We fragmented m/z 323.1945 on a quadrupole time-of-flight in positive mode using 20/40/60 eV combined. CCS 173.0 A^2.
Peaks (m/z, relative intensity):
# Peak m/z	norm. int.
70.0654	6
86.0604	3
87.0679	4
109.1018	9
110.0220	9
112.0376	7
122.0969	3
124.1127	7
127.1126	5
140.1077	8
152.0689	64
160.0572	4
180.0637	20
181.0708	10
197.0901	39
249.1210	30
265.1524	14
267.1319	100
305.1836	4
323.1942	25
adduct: [M+H]+
neutral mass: 322.1868
precursor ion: C15H26F3N2O2+
fragments: 267.1319 C11H18F3N2O2+, 265.1524 C12H20F3N2O+, 249.1210 C11H16F3N2O+, 197.0901 C7H12F3N2O+, 181.0708 C7H10F3NO+, 180.0637 C7H9F3NO+, 152.0689 C6H9F3N+, 110.0220 C3H3F3N+
formula: C15H25F3N2O2
rdbe: 3
groups: lactam, secondary amine, trifluoromethyl
smiles: CC1(C)CC(NC2CCCN(CC(F)(F)F)C2=O)C(C)(C)O1
